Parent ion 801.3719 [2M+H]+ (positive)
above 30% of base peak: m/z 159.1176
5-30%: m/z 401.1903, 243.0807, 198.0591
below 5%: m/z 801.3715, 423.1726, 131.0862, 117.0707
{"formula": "C22H28N2O3S", "fragments": "198.0591 C9H12NO2S+, 159.1176 C12H15+", "rdbe": "10", "groups": "amide; sulfone; aniline nitrogen; benzene ring", "smiles": "Cc1ccc(S(C)(=O)=O)cc1NCC(=O)NC(C)c1ccc2c(c1)CCCC2", "instrument": "Bruker timsTOF Pro 2", "collision_energy": "20/40/60 eV combined", "ccs": "272.9"}
